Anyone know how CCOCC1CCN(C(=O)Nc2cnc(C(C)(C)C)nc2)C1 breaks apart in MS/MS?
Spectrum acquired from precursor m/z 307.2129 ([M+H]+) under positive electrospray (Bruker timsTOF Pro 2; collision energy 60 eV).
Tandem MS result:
**Major, over 30%** 122.036 135.044 148.052 162.067 163.075 178.098
**Moderate, 5 to 30%** 95.025 134.036 137.072
**Minor, up to 5%** 79.029 84.081 95.061 108.069 108.081 121.040 134.072 151.087
